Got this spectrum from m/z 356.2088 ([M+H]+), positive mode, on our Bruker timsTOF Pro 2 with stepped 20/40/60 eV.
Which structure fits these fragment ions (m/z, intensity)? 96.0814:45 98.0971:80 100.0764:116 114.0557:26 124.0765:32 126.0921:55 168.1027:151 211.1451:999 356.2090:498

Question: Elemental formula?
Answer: C19H25N5O2
Question: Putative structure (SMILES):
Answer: O=C(C1CCCN(Cc2ncnn2-c2ccccc2)C1)N1CCOCC1
